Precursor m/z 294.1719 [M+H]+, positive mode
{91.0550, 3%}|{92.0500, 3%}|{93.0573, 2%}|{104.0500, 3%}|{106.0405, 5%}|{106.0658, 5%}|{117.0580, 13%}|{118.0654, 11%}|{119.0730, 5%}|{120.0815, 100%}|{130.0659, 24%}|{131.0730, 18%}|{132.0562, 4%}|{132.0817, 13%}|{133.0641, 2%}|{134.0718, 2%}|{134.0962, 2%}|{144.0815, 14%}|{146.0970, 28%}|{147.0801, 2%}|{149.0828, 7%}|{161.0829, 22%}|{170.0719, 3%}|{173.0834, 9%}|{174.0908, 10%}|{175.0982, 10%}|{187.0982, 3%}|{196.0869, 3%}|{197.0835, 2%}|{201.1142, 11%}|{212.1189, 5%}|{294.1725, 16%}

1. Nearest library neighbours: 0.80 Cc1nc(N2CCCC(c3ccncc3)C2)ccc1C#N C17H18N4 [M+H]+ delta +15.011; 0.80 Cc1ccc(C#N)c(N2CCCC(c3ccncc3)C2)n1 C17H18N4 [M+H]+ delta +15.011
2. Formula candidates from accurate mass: C17H19N5 (+2.0 ppm), C16H24ClN3 (-4.3 ppm), C12H25FN3O2P (-7.6 ppm); 15 CHNOPSFCl formulas within 10 ppm
3. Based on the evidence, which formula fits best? C17H19N5
4. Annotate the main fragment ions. 161.0829 C8H9N4+; 146.0970 C10H12N+; 131.0730 C9H9N+; 130.0659 C9H8N+; 120.0815 C8H10N+
5. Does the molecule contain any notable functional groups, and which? nitrile, pyridine, piperidine, pyrimidine
6. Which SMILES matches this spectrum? CCc1nc(C#N)cc(N2CCCC(c3ccncc3)C2)n1
7. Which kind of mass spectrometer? Bruker timsTOF Pro 2
8. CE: 40 eV
9. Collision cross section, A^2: 175.2
